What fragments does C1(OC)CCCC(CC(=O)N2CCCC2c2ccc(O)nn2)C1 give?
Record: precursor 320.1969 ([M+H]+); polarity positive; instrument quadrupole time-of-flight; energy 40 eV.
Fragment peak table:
mz 79.0551 abund 14 "C6H7+"
mz 81.0705 abund 48 "C6H9+"
mz 95.0863 abund 100 "C7H11+"
mz 97.0403 abund 19 "C4H5N2O+"
mz 123.0812 abund 21 "C8H11O+"
mz 147.0563 abund 21 "C8H7N2O+"
mz 149.0720 abund 95 "C8H9N2O+"
mz 166.0988 abund 90 "C8H12N3O+"
CCS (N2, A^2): 178.0
